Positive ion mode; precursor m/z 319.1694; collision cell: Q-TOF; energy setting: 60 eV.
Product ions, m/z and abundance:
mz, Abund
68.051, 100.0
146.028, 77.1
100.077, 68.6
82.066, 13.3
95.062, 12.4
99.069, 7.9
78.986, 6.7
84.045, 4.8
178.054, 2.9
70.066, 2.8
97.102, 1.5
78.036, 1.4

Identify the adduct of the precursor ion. [M+H]+. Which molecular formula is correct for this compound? C14H26N2O4S. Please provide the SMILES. COC1CC(C(=O)NCC2CCC(C)C2)N(S(C)(=O)=O)C1.
